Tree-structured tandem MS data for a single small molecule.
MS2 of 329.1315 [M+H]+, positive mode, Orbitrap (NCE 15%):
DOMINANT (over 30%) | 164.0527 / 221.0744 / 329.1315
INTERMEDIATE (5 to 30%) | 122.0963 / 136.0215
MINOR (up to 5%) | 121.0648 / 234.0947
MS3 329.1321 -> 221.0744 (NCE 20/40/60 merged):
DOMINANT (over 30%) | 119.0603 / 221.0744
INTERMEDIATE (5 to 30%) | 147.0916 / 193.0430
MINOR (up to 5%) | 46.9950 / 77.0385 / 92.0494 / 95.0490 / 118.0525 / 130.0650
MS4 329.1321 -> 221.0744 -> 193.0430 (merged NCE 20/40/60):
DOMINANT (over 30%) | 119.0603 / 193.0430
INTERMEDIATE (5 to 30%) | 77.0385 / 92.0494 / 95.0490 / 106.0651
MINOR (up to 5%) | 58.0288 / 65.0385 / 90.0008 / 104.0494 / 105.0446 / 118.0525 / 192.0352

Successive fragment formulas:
C18H21N2O2S+ -(C7H8O)-> C11H13N2OS+ -(C2H4)-> C9H9N2OS+
{"formula": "C18H20N2O2S", "name": "N-[ethyl(phenyl)carbamothioyl]-2-(4-methylphenoxy)acetamide", "smiles": "CCN(C(=S)NC(=O)COc1ccc(C)cc1)c1ccccc1"}
